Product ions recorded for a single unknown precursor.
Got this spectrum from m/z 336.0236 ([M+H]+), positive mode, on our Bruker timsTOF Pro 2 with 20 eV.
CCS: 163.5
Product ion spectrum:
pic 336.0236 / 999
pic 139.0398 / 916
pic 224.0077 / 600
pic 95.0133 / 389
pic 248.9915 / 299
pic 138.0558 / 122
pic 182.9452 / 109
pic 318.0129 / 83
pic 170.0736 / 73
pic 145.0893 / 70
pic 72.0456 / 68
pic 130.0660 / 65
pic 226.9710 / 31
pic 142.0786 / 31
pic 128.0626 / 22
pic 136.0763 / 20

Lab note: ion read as [M+H]+, so M = 336.0236 - 1.0073 = 335.0163 Da.
The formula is C15H14BrNO3 (+1.8 ppm, RDBE 9).
Breaking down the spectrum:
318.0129 C15H13BrNO2+, loss of water (H2O)
224.0077 C10H11BrN+, loss of C5H4O3
182.9452 C7H4BrO+, loss of C8H11NO2
145.0893 C10H11N+, loss of C5H4BrO3
139.0398 C7H7O3+, loss of C8H8BrN
138.0558 C7H8NO2+, loss of C8H7BrO
130.0660 C9H8N+, loss of C6H7BrO3
95.0133 C5H3O2+, loss of C10H12BrNO
72.0456 C3H6NO+, loss of C12H9BrO2
The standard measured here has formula C15H14BrNO3 and structure C(=O)(c1ccco1)N1CCOC(c2ccccc2Br)C1.
